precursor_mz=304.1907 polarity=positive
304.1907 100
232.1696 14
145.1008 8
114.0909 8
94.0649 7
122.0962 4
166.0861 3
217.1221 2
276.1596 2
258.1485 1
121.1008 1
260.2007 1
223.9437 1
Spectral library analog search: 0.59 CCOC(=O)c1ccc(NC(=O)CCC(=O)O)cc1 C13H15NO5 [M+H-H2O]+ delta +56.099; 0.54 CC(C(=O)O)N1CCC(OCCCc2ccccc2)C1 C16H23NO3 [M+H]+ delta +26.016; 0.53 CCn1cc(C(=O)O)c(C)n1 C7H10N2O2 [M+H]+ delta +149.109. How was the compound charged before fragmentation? [M+H]+. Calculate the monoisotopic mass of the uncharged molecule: 303.1834. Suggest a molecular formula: C18H25NO3. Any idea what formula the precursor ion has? C18H26NO3+. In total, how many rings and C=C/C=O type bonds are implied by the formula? 7. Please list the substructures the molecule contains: ester, amide, benzene ring. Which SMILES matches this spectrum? O=C(CCC1CCCCC1)Nc1ccc(C(=O)OCC)cc1. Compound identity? ethyl 4-[(3-cyclohexylpropanoyl)amino]benzoate. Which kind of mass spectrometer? Orbitrap ID-X. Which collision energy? NCE 20%.
